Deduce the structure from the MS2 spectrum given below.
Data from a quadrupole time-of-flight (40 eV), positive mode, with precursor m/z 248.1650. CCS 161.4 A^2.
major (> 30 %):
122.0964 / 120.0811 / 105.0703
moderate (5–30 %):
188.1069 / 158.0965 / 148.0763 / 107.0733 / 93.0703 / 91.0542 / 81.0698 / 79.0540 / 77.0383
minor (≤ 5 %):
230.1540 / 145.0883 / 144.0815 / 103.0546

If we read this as [M+H]+, the neutral should be 248.1650 - 1.0073 = 247.1577 Da.
Candidate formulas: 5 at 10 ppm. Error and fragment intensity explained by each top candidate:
C8H21N7S -0.8 ppm, 39%
C15H21NO2 +2.0 ppm, 100%
C8H18FN7O +8.2 ppm, 51%
C15H21NO2 was retained as the molecular formula: +2.0 ppm, RDBE 6, best fragment agreement.
Fragment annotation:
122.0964 C8H12N+, loss of C7H10O2
120.0811 C8H10N+, loss of C7H12O2
107.0733 C7H9N+, loss of C8H13O2
105.0703 C8H9+, loss of C7H13NO2
81.0698 C6H9+, loss of C9H13NO2
Answer: C15H21NO2, Cc1ccc(NC(=O)C2CCOC(C)C2)cc1C
